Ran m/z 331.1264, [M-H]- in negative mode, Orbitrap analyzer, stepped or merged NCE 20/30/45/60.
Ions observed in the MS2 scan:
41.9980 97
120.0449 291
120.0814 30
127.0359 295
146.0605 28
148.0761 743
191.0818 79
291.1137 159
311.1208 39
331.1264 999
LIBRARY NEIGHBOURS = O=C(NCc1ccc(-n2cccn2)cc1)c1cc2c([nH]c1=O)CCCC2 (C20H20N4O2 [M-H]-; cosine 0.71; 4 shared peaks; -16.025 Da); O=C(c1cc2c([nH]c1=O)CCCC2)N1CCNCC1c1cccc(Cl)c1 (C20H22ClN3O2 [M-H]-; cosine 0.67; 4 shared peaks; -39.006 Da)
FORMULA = C18H18F2N2O2
SMILES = O=C(NCCc1cccc(F)c1F)c1cc(=O)[nH]c2c1CCCC2
